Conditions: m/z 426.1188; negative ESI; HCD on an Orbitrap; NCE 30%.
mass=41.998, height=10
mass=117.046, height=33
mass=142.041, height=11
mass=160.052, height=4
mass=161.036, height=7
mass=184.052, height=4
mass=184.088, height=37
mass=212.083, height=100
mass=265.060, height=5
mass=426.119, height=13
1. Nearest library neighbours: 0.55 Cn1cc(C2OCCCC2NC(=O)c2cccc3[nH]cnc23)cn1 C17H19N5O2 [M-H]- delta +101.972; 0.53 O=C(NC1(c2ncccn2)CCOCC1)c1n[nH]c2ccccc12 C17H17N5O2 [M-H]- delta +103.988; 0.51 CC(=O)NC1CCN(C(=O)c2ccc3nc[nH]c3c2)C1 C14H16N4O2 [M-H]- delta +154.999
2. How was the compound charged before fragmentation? [M-H]-
3. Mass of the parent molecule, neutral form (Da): 427.1256
4. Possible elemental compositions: C16H28ClFN3O3PS (-0.2 ppm), C21H16F3N5O2 (+1.1 ppm), C17H25Cl2F2N3O3 (+4.6 ppm); 105 CHNOPSFCl formulas within 5 ppm
5. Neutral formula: C21H16F3N5O2
6. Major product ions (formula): 265.060 C13H8F3N2O-, 212.083 C12H10N3O-, 184.088 C11H10N3-, 184.052 C10H6N3O-, 160.052 C8H6N3O-, 142.041 C8H4N3-, 117.046 C7H5N2-, 41.998 CNO-
7. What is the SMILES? O=C(c1n[nH]c2ccccc12)N1CCCC1c1nc(-c2cccc(C(F)(F)F)c2)no1
8. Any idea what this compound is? 3-(2-{3-[3-(TRIFLUOROMETHYL)PHENYL]-1,2,4-OXADIAZOL-5-YL}PYRROLIDINE-1-CARBONYL)-1H-INDAZOLE
